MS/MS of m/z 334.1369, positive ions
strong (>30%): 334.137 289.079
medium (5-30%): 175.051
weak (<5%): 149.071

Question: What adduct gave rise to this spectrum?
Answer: [M+H]+
Question: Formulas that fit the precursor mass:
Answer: C19H21ClFNO (+0.2 ppm), C20H19N3S (-1.0 ppm), C17H17F2N3O2 (+2.2 ppm), C13H26Cl2FNO3 (+6.7 ppm), C12H20FN5O3S (+7.6 ppm); 54 CHNOPSFCl formulas within 10 ppm
Question: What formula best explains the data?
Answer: C17H17F2N3O2
Question: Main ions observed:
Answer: 289.079 C15H11F2N2O2+, 175.051 C9H7N2O2+
Question: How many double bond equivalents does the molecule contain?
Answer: 10
Question: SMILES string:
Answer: CN(C)Cc1ccc(C(N)=O)cc1NC(=O)c1cc(F)ccc1F
Question: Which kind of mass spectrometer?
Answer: Bruker timsTOF Pro 2
Question: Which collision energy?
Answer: 20 eV
Question: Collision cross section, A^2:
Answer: 179.8
